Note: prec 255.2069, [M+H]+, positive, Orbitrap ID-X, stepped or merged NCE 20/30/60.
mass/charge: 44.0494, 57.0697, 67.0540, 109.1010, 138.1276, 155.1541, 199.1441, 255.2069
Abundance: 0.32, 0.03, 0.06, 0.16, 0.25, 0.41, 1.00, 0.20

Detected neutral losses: C4H8 (butene) to 199.1441; C5H8O2 (C5H8O2 (Boc group as isobutene + CO2)) to 155.1541
Empirical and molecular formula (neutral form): C14H26N2O2
Top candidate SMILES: CC(C)(C)OC(=O)NC1CCCC12CCNCC2
